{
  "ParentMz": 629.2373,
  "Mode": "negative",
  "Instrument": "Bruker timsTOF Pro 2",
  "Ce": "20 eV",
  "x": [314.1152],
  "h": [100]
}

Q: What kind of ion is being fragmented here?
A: [2M-H]-
Q: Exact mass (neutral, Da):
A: 315.1219
Q: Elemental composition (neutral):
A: C16H17N3O4
